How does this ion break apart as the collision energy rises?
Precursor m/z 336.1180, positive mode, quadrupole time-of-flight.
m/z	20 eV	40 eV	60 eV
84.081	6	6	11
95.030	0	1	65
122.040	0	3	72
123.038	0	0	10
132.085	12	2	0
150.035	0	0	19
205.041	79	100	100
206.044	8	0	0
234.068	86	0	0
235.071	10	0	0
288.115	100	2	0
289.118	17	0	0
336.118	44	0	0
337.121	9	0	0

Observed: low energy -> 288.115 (C15H15FN3O2+) base peak; high energy -> 205.041 (C10H6FN2O2+) base peak.
Q: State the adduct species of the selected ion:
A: [M+H]+
Q: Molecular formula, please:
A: C16H18FN3O2S
Q: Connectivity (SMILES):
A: CSCC1CCCN1C(=O)c1nn(-c2cccc(F)c2)cc1O
